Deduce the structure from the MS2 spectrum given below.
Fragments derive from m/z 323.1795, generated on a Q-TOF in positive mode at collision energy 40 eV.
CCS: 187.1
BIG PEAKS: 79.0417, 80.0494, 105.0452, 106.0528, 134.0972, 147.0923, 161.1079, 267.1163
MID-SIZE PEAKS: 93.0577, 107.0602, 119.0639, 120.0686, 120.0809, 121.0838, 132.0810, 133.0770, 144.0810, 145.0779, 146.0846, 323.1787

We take [M+H]+, so the intact neutral weighs 323.1795 - 1.0073 = 322.1722 Da.
Mass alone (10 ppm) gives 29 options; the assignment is C17H26N2O2S, error +2.2 ppm, RDBE 6.
Working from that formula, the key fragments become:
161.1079 C10H13N2+, loss of C7H14O2S
147.0923 C9H11N2+, loss of C8H16O2S
106.0528 C6H6N2+, loss of C11H21O2S
105.0452 C6H5N2+, loss of C11H22O2S
79.0417 C5H5N+, loss of C12H22NO2S
Substructure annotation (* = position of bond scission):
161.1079 *N1CC(C)(C)C1c1ccncc1
79.0417 *c1ccncc1
Annotation: CC1(C)CN(S(=O)(=O)CCC2CCCC2)C1c1ccncc1, C17H26N2O2S
